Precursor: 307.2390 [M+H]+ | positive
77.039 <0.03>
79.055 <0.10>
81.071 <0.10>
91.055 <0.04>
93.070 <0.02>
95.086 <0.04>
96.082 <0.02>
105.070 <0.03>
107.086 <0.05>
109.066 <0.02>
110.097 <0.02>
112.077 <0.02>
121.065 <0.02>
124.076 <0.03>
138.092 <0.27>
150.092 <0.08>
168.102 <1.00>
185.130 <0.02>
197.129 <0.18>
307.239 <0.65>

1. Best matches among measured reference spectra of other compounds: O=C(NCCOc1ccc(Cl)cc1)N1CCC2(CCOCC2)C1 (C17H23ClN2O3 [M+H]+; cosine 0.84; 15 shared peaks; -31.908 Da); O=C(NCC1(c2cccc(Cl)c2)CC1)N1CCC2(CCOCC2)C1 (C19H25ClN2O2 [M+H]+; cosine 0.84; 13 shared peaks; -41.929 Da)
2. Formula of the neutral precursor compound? C18H30N2O2
3. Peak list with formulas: 197.129 C10H17N2O2+, 168.102 C9H14NO2+, 150.092 C9H12NO+, 138.092 C8H12NO+, 107.086 C8H11+, 91.055 C7H7+, 81.071 C6H9+, 79.055 C6H7+
4. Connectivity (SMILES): O=C(NCCC1=CCCCCC1)N1CCC2(CCOCC2)C1
5. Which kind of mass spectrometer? Bruker timsTOF Pro 2
6. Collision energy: stepped 20/40/60 eV
